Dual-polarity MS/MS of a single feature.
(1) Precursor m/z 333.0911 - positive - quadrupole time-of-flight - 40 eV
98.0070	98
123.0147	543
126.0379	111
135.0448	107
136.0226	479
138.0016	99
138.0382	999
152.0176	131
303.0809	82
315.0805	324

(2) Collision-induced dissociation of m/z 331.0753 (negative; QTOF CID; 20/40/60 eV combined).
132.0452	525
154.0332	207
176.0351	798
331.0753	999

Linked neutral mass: 332.0838 from 333.0911 as [M+H]+; 332.0826 from 331.0753 as [M-H]-
Molecular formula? C16H16N2O4S. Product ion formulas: from the [M+H]+ precursor, 315.0805 C16H15N2O3S+; 152.0176 C7H6NOS+; 138.0382 C7H8NS+; 136.0226 C7H6NS+; 123.0147 C6H5NS+. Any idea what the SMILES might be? Cc1cc(NC(=O)c2cnc(C3CCCO3)s2)ccc1C(=O)O.
